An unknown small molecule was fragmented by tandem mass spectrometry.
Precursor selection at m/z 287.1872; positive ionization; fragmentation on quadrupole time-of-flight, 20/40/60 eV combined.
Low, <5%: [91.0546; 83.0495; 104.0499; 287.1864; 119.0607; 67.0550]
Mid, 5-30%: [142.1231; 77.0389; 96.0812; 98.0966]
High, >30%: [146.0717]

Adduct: [M+H]+
So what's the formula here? C16H22N4O
Structure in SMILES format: CCOC1CC(CNCc2nncn2-c2ccccc2)C1
